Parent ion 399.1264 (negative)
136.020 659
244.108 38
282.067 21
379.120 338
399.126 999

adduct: [M-H]-
candidate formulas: C20H18F2N4O3 (-2.6 ppm), C14H23ClF2N4O5 (+2.9 ppm), C19H25FO6S (-4.8 ppm); 84 CHNOPSFCl formulas within 5 ppm
formula: C20H18F2N4O3
rdbe: 13
name: N-(2,4-DIFLUOROPHENYL)-2-[3-(MORPHOLINE-4-CARBONYL)-1H-INDAZOL-1-YL]ACETAMIDE
smiles: O=C(Cn1nc(C(=O)N2CCOCC2)c2ccccc21)Nc1ccc(F)cc1F
instrument: Orbitrap ID-X
collision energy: NCE 20
